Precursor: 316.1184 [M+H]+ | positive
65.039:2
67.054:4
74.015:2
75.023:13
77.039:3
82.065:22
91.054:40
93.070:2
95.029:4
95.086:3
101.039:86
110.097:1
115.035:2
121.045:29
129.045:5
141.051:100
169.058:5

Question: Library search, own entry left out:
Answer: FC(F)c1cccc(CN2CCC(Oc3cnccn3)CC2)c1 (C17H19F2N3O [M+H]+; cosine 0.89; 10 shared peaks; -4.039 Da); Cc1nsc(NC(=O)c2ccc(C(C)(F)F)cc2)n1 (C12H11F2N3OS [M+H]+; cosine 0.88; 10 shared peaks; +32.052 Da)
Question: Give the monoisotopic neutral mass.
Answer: 315.1105
Question: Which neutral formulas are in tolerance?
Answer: C15H19F2NO2S (+2.1 ppm), C15H16F3NO3 (+9.2 ppm), C12H21Cl2F2N3 (+9.7 ppm); 47 CHNOPSFCl formulas within 10 ppm
Question: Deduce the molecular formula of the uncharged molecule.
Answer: C15H19F2NO2S
Question: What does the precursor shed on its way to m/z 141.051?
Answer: C7H13NO2S
Question: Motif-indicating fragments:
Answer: 77.039 = phenyl
Question: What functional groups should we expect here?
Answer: sulfonamide; benzene ring; pyrrolidine
Question: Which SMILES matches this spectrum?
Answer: FC(C)(F)c1ccc(S(=O)(=O)N2CCC3CCCC32)cc1
Question: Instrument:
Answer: Bruker timsTOF Pro 2
Question: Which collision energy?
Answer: 60 eV
Question: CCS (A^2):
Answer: 167.4
